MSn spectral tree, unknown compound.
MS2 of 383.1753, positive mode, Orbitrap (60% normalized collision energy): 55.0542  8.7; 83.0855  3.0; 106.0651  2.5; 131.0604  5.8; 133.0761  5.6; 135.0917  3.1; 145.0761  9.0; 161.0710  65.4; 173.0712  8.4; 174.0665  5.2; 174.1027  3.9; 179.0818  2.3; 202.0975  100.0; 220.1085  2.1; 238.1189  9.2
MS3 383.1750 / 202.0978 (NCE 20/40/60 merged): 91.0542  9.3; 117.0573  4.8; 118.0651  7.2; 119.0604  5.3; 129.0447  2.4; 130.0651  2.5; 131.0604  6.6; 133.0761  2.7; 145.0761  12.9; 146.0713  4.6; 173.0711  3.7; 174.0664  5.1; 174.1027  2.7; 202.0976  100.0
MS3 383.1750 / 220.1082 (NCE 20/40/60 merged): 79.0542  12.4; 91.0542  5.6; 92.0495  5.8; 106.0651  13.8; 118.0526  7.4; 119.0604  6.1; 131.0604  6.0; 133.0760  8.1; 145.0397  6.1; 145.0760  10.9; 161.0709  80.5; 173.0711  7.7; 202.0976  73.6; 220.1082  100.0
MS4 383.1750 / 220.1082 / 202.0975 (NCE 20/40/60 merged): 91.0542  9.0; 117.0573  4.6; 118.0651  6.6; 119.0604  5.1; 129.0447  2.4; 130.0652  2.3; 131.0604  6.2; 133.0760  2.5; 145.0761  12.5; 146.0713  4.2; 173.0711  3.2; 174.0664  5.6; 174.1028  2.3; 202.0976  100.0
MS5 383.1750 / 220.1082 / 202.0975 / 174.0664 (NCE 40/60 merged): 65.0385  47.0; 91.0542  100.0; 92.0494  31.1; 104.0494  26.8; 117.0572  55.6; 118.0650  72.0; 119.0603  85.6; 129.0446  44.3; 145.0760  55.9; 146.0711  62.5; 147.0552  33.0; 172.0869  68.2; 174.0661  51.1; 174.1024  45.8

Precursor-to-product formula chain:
C17H27N4O4S+, minus C6H15NO3S gives C11H12N3O+
C17H27N4O4S+, minus C6H13NO2S gives C11H14N3O2+, minus H2O gives C11H12N3O+, minus C2H4 gives C9H8N3O+
Adduct	[M+H]+
Formula	C17H26N4O4S
Smiles	CC(=O)NCC1CCn2ncc(C(=O)NS(=O)(=O)C3CCCCC3)c2C1
